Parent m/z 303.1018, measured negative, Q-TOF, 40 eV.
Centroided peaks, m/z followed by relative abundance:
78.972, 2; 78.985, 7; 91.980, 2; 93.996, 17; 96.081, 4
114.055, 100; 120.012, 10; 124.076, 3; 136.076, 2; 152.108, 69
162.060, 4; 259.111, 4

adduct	[M-H]-
formula	C12H20N2O5S
smiles	CS(=O)(=O)N1CCCC(C(=O)N2CCCC2C(=O)O)C1
name	1-(1-methanesulfonylpiperidine-3-carbonyl)pyrrolidine-2-carboxylic acid
